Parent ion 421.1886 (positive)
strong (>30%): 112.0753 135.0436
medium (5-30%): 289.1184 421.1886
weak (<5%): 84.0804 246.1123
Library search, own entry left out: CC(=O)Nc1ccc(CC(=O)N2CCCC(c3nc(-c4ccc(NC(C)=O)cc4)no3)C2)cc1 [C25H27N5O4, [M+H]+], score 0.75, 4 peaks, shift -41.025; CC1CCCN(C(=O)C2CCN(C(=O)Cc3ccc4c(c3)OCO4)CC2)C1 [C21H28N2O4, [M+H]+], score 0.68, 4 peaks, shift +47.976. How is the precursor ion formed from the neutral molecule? [M+H]+. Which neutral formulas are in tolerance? C16H32F3N2O3PS (-2.4 ppm), C17H32ClF3N2O2S (-2.8 ppm), C23H24N4O4 (+3.7 ppm), C21H32ClF2O2P (+4.0 ppm); 74 CHNOPSFCl formulas within 5 ppm. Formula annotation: C23H24N4O4. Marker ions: 135.0436 = methylenedioxybenzyl or methoxybenzoyl; 84.0804 = tetrahydropyridinium (piperidine type). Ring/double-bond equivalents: 14. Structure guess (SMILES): Cc1ccccc1-c1noc(N2CCC(C(=O)NCc3ccc4c(c3)OCO4)CC2)n1. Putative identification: N-[(2H-1,3-BENZODIOXOL-5-YL)METHYL]-1-[3-(2-METHYLPHENYL)-1,2,4-OXADIAZOL-5-YL]PIPERIDINE-4-CARBOXAMIDE. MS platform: Orbitrap ID-X. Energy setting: 20% (normalized).
